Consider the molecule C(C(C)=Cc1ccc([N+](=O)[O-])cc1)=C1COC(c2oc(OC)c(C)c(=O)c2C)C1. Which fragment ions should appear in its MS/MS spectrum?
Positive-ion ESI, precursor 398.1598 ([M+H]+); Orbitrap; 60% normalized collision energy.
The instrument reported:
153.055|1.00
168.079|0.64
83.049|0.60
83.013|0.48
159.081|0.39
129.070|0.39
155.071|0.39
67.054|0.34
